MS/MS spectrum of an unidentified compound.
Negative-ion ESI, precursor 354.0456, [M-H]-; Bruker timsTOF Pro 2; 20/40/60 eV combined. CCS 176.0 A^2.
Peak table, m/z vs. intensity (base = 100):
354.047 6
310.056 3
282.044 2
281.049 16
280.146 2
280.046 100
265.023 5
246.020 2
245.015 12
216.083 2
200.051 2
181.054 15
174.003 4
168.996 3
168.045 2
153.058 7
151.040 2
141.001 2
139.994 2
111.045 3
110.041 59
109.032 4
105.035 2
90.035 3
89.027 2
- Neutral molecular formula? C15H14FNO6S
- Can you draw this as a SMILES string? O(C)c1c(OC)cc(S(=O)(=O)Nc2ccccc2F)cc1C(=O)O
